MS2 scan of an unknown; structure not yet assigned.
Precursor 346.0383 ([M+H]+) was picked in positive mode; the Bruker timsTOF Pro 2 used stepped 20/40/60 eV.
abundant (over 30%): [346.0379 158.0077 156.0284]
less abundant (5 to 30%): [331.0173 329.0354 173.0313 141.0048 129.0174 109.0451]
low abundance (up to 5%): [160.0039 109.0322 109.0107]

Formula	C14H13F2NO3S2
Groups	aniline nitrogen; sulfonamide; benzene ring; aryl fluoride
Smiles	Cc1cc(S(=O)(=O)Nc2ccc(S(C)=O)c(F)c2)ccc1F
Name	4-fluoro-N-(3-fluoro-4-methanesulfinylphenyl)-3-methylbenzene-1-sulfonamide
